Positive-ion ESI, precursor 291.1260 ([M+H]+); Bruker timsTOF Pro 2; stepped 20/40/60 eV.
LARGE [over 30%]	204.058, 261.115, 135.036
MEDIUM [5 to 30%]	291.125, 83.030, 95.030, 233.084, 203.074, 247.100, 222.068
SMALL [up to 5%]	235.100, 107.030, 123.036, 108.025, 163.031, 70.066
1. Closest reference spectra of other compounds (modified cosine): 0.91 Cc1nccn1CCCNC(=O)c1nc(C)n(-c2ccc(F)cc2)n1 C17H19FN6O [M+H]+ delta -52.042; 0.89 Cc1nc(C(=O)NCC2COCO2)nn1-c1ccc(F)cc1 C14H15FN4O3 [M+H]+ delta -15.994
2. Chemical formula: C14H15FN4O2
3. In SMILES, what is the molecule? Cc1nc(C(=O)N2CCCOC2)nn1-c1ccc(F)cc1
